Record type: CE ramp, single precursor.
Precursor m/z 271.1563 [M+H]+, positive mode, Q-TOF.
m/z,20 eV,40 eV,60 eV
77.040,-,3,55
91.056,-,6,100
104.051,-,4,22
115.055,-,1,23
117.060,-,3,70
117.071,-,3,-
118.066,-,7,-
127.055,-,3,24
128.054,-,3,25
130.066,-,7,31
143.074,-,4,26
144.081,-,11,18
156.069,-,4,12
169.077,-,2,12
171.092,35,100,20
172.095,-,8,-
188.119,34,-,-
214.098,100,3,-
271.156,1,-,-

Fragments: 214.098 C12H12N3O+, 188.119 C11H14N3+, 171.092 C11H11N2+, 169.077 C11H9N2+, 156.069 C10H8N2+, 77.040 C6H5+
Formula: C15H18N4O
Name: 1-[2-(1-phenyl-1H-pyrazol-3-yl)ethyl]-3-(prop-2-en-1-yl)urea
Smiles: C=CCNC(=O)NCCc1ccn(-c2ccccc2)n1
